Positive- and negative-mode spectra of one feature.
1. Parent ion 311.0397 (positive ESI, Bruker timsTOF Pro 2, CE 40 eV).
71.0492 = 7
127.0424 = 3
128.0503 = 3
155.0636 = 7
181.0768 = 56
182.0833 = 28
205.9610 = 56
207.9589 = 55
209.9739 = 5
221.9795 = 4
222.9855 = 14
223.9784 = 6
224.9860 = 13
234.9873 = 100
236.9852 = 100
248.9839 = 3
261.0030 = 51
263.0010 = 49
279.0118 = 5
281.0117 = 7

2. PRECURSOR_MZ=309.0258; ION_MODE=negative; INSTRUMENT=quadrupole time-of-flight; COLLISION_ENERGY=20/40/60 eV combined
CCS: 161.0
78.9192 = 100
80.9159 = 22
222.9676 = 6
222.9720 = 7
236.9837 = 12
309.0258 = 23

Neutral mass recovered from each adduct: 310.0324 from 311.0397 as [M+H]+; 310.0331 from 309.0258 as [M-H]-.
Neutral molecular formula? C13H15BrN2O2
Annotate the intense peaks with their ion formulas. from the [M-H]- precursor, 78.9192 Br-
Annotated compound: 1-[(8-bromoquinolin-2-yl)amino]-3-methoxypropan-2-ol
Proposed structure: COCC(O)CNc1ccc2cccc(Br)c2n1
